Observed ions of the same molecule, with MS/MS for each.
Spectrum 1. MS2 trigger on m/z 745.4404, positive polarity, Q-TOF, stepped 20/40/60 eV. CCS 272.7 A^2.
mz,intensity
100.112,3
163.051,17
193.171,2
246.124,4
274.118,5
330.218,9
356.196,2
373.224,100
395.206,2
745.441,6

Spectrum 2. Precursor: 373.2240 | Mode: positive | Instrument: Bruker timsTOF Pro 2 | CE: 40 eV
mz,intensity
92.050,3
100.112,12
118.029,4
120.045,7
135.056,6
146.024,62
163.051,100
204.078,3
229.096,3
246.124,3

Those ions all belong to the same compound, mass 372.2166 from 745.4404 as [2M+H]+, 372.2167 from 373.2240 as [M+H]+.
- What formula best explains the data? C20H28N4O3
- Major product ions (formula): from the [2M+H]+ precursor, 373.224 C20H29N4O3+; 330.218 C19H28N3O2+; 274.118 C14H16N3O3+; 246.124 C13H16N3O2+; 163.051 C8H7N2O2+
- Translate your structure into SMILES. CC1CCCN(C(=O)C2CCN(C(=O)c3cccc(NC(N)=O)c3)CC2)C1
